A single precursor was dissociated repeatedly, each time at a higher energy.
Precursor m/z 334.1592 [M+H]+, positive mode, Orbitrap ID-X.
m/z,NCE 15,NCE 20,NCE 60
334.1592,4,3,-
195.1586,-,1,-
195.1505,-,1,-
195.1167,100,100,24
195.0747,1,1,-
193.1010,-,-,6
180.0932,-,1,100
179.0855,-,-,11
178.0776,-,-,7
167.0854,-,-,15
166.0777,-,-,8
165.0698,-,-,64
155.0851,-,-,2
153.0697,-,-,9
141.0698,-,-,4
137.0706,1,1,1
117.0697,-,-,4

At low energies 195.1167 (C15H15+) dominates the spectrum; 180.0932 (C14H12+) does so at high energies.
Fragments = 195.1167 C15H15+, 180.0932 C14H12+, 179.0855 C14H11+
Formula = C22H20FNO
Smiles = Cc1ccc(C)c(C(NC(=O)c2ccc(F)cc2)c2ccccc2)c1
